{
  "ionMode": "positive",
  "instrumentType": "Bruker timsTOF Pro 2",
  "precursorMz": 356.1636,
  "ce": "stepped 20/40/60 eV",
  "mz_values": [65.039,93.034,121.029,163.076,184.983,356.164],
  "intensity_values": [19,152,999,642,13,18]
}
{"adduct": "[M+H]+", "precursor_ion": "C16H26N3O4S+", "formula": "C16H25N3O4S", "smiles": "CC(C)Oc1ccc(C(=O)N2CCN(S(=O)(=O)N(C)C)CC2)cc1"}
